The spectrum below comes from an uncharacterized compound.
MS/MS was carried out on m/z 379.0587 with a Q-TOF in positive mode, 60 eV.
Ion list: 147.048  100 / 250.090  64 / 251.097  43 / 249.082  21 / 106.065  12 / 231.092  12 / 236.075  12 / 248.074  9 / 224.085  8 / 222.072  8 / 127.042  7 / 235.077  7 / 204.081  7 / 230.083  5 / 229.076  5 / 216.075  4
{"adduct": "[M+H]+", "formula": "C17H15FN2O3S2", "smiles": "CS(=O)Cc1cccc(NS(=O)(=O)c2ccc(F)c3ncccc23)c1"}
